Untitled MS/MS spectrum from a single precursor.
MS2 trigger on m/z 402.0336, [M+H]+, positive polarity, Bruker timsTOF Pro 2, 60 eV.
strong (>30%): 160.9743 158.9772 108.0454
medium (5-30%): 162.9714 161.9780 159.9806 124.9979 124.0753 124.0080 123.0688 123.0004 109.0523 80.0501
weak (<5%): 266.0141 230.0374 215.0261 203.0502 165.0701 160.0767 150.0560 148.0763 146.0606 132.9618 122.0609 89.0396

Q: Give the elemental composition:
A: C17H17Cl2NO4S
Q: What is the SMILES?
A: COc1ccccc1NC(=O)C(C)S(=O)(=O)Cc1ccc(Cl)c(Cl)c1
